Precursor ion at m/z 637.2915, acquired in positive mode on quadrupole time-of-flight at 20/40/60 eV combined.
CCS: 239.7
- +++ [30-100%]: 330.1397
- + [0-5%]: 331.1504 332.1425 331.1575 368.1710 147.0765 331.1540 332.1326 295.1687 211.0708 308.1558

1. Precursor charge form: [2M+Na]+
2. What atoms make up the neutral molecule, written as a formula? C13H20F3N3O2
3. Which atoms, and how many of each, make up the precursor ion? C26H40F6N6NaO4+
4. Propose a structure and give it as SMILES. CN1CCN(C(=O)NC(C2CCCC2)C(F)(F)F)CC1=O
